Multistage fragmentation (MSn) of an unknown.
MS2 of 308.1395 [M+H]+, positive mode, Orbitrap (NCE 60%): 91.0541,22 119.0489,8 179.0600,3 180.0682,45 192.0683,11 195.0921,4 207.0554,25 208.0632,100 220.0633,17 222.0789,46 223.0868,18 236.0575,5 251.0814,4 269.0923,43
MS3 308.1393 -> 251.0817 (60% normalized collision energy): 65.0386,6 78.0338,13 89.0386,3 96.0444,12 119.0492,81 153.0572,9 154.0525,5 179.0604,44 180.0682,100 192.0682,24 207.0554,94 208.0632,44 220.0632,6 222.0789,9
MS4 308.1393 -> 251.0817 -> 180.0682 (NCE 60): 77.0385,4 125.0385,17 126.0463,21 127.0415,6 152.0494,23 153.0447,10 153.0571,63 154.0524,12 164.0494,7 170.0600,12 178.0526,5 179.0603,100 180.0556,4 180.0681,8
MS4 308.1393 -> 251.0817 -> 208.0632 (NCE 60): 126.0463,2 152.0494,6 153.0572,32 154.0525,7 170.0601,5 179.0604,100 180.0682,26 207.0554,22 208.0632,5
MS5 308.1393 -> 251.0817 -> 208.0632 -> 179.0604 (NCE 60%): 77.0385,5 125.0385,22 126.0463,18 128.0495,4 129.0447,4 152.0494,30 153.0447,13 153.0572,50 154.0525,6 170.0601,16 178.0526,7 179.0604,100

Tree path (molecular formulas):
C18H18N3O2+ -(C3H7N)-> C15H11N2O2+ -(C3H3O2)-> C12H8N2+
C18H18N3O2+ -(C3H7N)-> C15H11N2O2+ -(C2H3O)-> C13H8N2O+ -(CHO)-> C12H7N2+
formula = C18H17N3O2
smiles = COc1ccc(-c2c(C(=O)NC3CC3)nc3ccccn23)cc1
